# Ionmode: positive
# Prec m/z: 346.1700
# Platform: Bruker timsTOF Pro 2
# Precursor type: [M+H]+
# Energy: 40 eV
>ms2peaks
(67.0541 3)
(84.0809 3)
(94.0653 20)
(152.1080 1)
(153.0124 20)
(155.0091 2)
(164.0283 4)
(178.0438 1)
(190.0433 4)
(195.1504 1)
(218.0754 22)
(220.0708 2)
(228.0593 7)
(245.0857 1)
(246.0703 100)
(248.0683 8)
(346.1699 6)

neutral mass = 345.1623
formula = C17H23N5OS
name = 1-(1-{thieno[2,3-d]pyrimidin-4-yl}piperidine-3-carbonyl)piperidin-4-amine
smiles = NC1CCN(C(=O)C2CCCN(c3ncnc4sccc34)C2)CC1
